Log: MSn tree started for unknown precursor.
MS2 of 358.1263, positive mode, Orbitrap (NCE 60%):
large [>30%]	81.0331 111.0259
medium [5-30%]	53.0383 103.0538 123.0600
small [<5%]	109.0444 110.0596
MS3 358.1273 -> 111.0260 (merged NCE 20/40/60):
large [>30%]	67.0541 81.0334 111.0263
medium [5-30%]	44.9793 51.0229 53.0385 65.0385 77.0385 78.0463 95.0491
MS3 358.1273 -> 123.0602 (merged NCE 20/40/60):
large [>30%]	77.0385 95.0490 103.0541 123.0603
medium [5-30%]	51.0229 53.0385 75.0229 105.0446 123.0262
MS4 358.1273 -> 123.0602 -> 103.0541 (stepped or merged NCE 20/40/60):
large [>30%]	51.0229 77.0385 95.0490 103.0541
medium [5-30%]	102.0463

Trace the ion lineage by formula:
C20H21FNO2S+ -(C14H14FNO2)-> C6H7S+
C20H21FNO2S+ -(C12H13NO2S)-> C8H8F+ -(FH)-> C8H7+
{"adduct": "[M+H]+", "formula": "C20H20FNO2S", "smiles": "O=C(CCc1ccccc1F)N(CCc1cccs1)Cc1ccoc1"}
